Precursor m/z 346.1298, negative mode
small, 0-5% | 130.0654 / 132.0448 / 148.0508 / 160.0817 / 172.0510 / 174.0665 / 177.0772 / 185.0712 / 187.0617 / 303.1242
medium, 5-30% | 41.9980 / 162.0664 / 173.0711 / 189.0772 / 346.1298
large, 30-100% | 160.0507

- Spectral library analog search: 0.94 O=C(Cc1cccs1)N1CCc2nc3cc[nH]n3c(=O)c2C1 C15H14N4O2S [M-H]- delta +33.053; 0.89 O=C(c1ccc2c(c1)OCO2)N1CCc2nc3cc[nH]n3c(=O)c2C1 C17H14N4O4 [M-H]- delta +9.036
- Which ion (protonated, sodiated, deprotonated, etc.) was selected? [M-H]-
- Which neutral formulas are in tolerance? C11H21N7O4S (-1.4 ppm), C16H21ClF3N3 (-1.5 ppm), C11H27ClN3O5P (-1.8 ppm), C19H17N5O2 (-3.3 ppm), C10H24F2N5O2PS (+4.1 ppm); 33 CHNOPSFCl formulas within 5 ppm
- Identify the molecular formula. C19H17N5O2
- Peak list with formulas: 173.0711 C10H9N2O-, 160.0507 C8H6N3O-, 41.9980 CNO-
- Any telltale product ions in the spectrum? 41.9980 = cyanate
- Tentative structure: O=C(Cc1c[nH]c2ccccc12)N1CCc2nc3cc[nH]n3c(=O)c2C1
- MS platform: Orbitrap ID-X
- CE: 45% (normalized)
